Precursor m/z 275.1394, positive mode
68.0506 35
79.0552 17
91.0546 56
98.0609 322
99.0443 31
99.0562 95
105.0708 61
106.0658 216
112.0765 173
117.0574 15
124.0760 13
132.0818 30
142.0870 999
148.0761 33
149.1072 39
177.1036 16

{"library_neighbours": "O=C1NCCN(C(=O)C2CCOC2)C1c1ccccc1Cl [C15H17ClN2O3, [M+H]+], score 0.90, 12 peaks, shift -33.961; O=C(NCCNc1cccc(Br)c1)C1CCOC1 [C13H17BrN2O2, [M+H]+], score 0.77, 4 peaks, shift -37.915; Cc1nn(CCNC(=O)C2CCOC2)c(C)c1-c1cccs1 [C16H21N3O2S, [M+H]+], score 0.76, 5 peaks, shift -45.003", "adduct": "[M+H]+", "candidate_formulas": "C15H18N2O3 (+1.4 ppm), C14H23ClO3 (-5.3 ppm), C8H15FN8O2 (+7.0 ppm), C13H15FN6 (-7.7 ppm), C15H21ClF2 (+7.8 ppm); 18 CHNOPSFCl formulas within 10 ppm", "formula": "C15H18N2O3", "fragments": "142.0870 C7H12NO2+, 112.0765 C6H10NO+, 106.0658 C7H8N+, 99.0562 C4H7N2O+, 98.0609 C5H8NO+", "diagnostic_ions": "91.0546 = benzyl/tropylium", "smiles": "O=C1NCCN(C(=O)C2CCOC2)C1c1ccccc1", "name": "4-(oxolane-3-carbonyl)-3-phenylpiperazin-2-one", "instrument": "Bruker timsTOF Pro 2", "collision_energy": "40 eV", "ccs": "162.1"}
